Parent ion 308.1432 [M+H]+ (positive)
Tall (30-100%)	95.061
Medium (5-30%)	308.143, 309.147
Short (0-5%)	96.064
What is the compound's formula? C15H21N3O2S. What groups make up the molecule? sulfonamide; benzene ring; imidazole. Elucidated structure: CC(NS(=O)(=O)c1ccc(C(C)(C)C)cc1)c1ncc[nH]1. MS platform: Bruker timsTOF Pro 2. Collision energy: 20 eV. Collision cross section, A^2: 179.8.
